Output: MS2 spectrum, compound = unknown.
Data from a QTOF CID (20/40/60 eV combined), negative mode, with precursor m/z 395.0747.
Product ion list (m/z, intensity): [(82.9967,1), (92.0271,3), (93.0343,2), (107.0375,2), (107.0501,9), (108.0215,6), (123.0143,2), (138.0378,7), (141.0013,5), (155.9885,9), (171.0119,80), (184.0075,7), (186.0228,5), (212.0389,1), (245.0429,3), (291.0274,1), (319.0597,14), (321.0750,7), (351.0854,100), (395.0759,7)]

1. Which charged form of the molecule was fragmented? [M-H]-
2. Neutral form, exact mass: 396.0814
3. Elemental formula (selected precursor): C17H19N2O5S2-
4. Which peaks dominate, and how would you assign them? 351.0854 C16H19N2O3S2-; 319.0597 C15H15N2O2S2-; 171.0119 C7H7O3S-; 155.9885 C6H4O3S-; 107.0501 C7H7O-
5. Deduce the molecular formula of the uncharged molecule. C17H20N2O5S2
6. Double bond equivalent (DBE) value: 9
7. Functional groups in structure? carboxylic acid, methoxy, tertiary amine, sulfonamide, benzene ring, piperazine, thiophene
8. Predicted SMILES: COc1ccc(S(=O)(=O)N2CCN(Cc3ccsc3C(=O)O)CC2)cc1
9. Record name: 3-{[4-(4-methoxybenzenesulfonyl)piperazin-1-yl]methyl}thiophene-2-carboxylic acid
